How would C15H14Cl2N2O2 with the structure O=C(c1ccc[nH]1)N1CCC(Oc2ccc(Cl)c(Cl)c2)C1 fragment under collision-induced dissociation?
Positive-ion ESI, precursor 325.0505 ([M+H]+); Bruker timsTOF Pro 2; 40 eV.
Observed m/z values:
70.065,41 [C4H8N+] 94.029,100 [C5H4NO+] 96.044,6 [C5H6NO+] 132.961,4 [C5H3Cl2+] 145.065,11 [C10H9O+] 158.977,22 [C7H5Cl2+] 160.956,16 [C6H3Cl2O+] 174.971,6 [C7H5Cl2O+] 180.033,9 186.971,27 [C8H5Cl2O+] 229.977,7 [C9H6Cl2NO2+] 232.029,10 [C10H12Cl2NO+]
Collision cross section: 175.5
